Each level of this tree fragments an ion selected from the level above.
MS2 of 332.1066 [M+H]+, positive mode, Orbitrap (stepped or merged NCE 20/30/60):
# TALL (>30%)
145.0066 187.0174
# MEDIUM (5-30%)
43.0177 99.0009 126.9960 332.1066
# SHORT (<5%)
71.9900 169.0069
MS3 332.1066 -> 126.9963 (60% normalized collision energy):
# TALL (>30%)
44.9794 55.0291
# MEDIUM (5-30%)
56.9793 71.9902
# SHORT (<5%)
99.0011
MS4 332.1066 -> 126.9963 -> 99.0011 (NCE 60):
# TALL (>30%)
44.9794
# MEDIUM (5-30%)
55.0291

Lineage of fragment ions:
C16H18N3O3S+ -(C12H15NO2)-> C4H3N2OS+ -(CO)-> C3H3N2S+
Q: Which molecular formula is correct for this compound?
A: C16H17N3O3S
Q: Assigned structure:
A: COc1cccc2c1N(C(=O)c1csc(NC(C)=O)n1)CCC2
